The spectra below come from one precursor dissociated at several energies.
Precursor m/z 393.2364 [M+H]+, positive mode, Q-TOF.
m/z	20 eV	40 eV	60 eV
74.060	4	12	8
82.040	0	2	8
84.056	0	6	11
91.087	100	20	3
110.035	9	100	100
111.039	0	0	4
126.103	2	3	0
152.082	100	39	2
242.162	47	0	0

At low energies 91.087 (C3H11N2O+) dominates the spectrum; 110.035 (C4H4N3O+) does so at high energies.
Fragments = 242.162 C10H20N5O2+; 152.082 C7H10N3O+; 110.035 C4H4N3O+; 91.087 C3H11N2O+; 84.056 C3H6N3+; 74.060 C3H8NO+
Formula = C17H28N8O3
Smiles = CC(C)n1nccc1NC(=O)NCC(O)CNC(=O)Nc1ccnn1C(C)C
